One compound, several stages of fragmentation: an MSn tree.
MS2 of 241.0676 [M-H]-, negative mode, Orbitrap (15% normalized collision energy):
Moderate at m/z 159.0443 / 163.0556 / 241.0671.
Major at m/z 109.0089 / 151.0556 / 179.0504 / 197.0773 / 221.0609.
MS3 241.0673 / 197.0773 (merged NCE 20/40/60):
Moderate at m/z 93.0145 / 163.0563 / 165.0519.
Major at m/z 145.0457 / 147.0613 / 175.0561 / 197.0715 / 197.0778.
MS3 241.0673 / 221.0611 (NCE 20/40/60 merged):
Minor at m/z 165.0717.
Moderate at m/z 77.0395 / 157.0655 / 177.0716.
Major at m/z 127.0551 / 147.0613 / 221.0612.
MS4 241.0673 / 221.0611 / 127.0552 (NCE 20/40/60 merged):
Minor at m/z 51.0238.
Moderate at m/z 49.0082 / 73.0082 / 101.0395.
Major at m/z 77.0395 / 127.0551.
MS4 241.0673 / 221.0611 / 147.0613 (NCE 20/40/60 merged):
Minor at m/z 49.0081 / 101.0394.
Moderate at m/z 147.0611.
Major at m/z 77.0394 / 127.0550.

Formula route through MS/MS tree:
C12H11F2O3-, minus CO2 gives C11H11F2O-
C12H11F2O3-, minus FH gives C12H10FO3-, minus C2H2O3 gives C10H8F-
1. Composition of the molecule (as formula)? C12H12F2O3
2. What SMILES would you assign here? O=C(O)C1(c2ccc(F)cc2F)CCOCC1
